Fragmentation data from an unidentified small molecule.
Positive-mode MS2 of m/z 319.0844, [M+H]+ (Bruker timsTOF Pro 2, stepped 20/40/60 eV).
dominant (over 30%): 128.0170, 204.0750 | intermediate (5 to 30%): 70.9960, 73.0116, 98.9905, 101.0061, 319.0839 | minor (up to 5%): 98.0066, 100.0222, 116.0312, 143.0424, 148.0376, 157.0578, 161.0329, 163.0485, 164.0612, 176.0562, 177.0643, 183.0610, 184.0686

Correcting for [M+H]+, the parent compound comes out at 319.0844 - 1.0073 = 318.0771 Da.
Mass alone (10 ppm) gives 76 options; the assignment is C12H13F3N4OS, error +2.9 ppm, RDBE 7.
Taking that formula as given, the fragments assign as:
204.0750 C8H9F3N3+, loss of C4H5NOS
184.0686 C8H8F2N3+, loss of C4H6FNOS
128.0170 C5H6NOS+, loss of C7H8F3N3
98.9905 C4H3OS+, loss of C8H11F3N4
Fragment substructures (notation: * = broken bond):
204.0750 *CN(C)c1nc(C)cc(C(F)(F)F)n1
128.0170 *Cc1csnc1OC
Formula C12H13F3N4OS - structure COc1nscc1CN(C)c1nc(C)cc(C(F)(F)F)n1.
